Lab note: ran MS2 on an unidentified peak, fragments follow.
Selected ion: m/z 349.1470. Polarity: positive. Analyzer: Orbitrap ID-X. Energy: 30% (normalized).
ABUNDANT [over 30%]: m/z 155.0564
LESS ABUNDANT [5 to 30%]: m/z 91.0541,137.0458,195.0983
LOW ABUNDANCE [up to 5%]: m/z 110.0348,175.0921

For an [M+H]+ ion, the uncharged species has mass 349.1470 - 1.0073 = 348.1397 Da.
Of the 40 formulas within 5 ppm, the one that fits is C17H18F2N4O2 (-0.2 ppm, RDBE 10).
Formulas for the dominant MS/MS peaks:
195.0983 C12H13F2+, loss of C5H6N4O2
155.0564 C5H7N4O2+, loss of C12H12F2
137.0458 C5H5N4O+, loss of C12H14F2O
91.0541 C7H7+, loss of C10H12F2N4O2
What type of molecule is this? Pyrimidines and pyrimidine derivatives
The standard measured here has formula C17H18F2N4O2 and structure O=C(NO)c1cnc(NC2(c3ccccc3)CCC(F)(F)CC2)nc1.
